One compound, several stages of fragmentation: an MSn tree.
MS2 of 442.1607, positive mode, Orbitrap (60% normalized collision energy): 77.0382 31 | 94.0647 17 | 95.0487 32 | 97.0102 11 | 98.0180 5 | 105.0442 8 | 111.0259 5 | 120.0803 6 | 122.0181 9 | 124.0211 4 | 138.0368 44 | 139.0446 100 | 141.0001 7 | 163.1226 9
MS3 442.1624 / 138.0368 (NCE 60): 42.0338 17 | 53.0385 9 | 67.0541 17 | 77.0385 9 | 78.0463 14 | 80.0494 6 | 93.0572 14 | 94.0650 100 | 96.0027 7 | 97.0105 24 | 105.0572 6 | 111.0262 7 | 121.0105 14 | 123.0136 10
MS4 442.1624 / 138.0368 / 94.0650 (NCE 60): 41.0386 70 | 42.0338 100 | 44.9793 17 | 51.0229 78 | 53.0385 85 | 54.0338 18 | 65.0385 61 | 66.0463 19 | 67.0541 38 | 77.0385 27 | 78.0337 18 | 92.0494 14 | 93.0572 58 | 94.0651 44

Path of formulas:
C23H28N3O2S2+, minus C16H20N2O2S gives C7H8NS+, minus CS gives C6H8N+
1. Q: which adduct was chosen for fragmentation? [M+H]+
2. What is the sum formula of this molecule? C23H27N3O2S2
3. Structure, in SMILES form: CC(NS(=O)(=O)c1ccccc1)C(c1cccs1)N1CCN(c2ccccc2)CC1
